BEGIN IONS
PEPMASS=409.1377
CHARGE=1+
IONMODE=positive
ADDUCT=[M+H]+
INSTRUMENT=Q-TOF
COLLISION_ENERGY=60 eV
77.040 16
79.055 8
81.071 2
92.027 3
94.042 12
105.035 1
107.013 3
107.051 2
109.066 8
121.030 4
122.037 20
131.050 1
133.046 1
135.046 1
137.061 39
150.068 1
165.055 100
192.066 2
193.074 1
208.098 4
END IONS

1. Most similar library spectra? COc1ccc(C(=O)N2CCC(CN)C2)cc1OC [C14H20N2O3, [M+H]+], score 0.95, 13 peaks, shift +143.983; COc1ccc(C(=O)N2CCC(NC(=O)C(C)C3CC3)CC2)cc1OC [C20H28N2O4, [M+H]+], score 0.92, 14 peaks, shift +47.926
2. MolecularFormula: C20H19F3N2O4
3. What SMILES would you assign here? C1(=O)NCCN(C(=O)c2ccc(OC)c(OC)c2)C1c1ccc(C(F)(F)F)cc1
